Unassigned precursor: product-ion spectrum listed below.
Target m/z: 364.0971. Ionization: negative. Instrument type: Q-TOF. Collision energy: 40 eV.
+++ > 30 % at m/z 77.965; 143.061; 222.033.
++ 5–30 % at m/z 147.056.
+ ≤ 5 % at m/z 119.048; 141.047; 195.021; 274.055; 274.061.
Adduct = [M-H]-
Formula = C16H19N3O5S
Smiles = O=C(O)CC1(NS(=O)(=O)c2cnn(-c3ccccc3)c2)CCOCC1
Name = 2-[4-(1-phenyl-1H-pyrazole-4-sulfonamido)oxan-4-yl]acetic acid
